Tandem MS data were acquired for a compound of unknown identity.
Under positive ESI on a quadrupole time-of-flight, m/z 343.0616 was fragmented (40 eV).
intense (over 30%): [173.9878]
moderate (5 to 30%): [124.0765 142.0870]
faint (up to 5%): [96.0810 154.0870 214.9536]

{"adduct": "[M+H]+", "formula": "C15H16Cl2N2O3", "smiles": "O=C(O)C1CCN(C2CCN(c3ccc(Cl)cc3Cl)C2=O)C1"}
